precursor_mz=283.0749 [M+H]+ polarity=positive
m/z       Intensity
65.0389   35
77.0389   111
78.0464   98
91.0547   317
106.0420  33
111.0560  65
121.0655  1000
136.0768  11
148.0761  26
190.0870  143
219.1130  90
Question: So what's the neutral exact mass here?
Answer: 282.0674
Question: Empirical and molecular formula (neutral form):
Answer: C12H14N2O4S
Question: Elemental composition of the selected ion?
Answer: C12H15N2O4S+
Question: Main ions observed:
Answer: 121.0655 C8H9O+; 91.0547 C7H7+; 78.0464 C6H6+; 77.0389 C6H5+; 65.0389 C5H5+
Question: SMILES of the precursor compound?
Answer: COc1cccc(CS(=O)(=O)Nc2cc(C)on2)c1
Question: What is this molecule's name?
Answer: 1-(3-methoxyphenyl)-N-(5-methyl-1,2-oxazol-3-yl)methanesulfonamide
Question: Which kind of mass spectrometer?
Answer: Bruker timsTOF Pro 2
Question: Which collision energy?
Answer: 20/40/60 eV combined
Question: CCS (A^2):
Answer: 155.2
